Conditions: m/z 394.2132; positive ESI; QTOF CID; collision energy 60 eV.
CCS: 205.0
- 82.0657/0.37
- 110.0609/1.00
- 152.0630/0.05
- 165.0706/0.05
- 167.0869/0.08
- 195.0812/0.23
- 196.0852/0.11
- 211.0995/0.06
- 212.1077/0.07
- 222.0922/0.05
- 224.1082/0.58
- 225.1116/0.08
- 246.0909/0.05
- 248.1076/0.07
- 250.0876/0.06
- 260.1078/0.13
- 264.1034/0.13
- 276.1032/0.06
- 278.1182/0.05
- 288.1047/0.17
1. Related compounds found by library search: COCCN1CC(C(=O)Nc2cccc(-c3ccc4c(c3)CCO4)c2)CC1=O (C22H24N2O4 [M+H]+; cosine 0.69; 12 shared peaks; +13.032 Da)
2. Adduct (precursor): [M+H]+
3. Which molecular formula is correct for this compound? C23H27N3O3
4. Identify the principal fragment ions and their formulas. 288.1047 C19H14NO2+; 264.1034 C17H14NO2+; 260.1078 C18H14NO+; 224.1082 C15H14NO+; 195.0812 C14H11O+; 167.0869 C13H11+; 110.0609 C6H8NO+; 82.0657 C5H8N+
5. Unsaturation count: 12
6. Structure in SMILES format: C(CN1CC(C(=O)Nc2cccc(-c3ccc4c(c3)CCO4)c2)CC1=O)N(C)C
7. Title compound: N-[3-(2,3-dihydro-1-benzofuran-5-yl)phenyl]-1-[2-(dimethylamino)ethyl]-5-oxopyrrolidine-3-carboxamide
